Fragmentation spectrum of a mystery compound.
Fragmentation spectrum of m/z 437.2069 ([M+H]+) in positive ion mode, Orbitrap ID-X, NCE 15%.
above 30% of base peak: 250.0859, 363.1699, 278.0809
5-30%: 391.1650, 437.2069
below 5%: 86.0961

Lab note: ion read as [M+H]+, so M = 437.2069 - 1.0073 = 436.1996 Da.
The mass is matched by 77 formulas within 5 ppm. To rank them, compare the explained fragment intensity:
C17H29F5N2O5 -0.1 ppm, 100%
C25H28N2O5 -0.5 ppm, 100%
C15H26F2N8O5 +0.5 ppm, 100%
Tied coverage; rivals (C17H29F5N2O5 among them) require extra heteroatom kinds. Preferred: C25H28N2O5, -0.5 ppm, RDBE 13.
Assigned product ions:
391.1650 C23H23N2O4+, loss of ethanol (C2H6O)
363.1699 C22H23N2O3+, loss of C3H6O2
278.0809 C17H12NO3+, loss of C8H17NO2
250.0859 C16H12NO2+, loss of C9H17NO3
86.0961 C5H12N+, loss of C20H17NO5; leucine/isoleucine immonium
All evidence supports C25H28N2O5 with the connectivity CCOC(=O)C(CC(C)C)NC(=O)C(Cc1ccccc1)N1C(=O)c2ccccc2C1=O.
